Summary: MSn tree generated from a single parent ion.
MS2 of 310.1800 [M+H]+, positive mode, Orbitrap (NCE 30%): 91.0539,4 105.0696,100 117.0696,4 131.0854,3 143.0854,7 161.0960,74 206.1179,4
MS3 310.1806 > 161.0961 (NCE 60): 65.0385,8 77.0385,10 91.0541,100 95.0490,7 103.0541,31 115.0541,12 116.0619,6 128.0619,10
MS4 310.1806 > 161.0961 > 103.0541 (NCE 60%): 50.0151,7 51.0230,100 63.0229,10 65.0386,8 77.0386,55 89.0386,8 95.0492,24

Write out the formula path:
C20H24NO2+ -(C9H11NO)-> C11H13O+ -(C3H6O)-> C8H7+
Give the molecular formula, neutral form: C20H23NO2
Structure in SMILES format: c1(C(C)NC(=O)C2(c3ccccc3)CCOCC2)ccccc1
